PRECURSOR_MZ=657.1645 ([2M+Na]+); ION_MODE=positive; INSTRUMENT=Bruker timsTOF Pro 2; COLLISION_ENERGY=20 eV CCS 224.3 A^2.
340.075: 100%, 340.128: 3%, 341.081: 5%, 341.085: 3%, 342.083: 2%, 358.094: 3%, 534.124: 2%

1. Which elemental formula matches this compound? C14H14F3NO4
2. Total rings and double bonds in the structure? 7
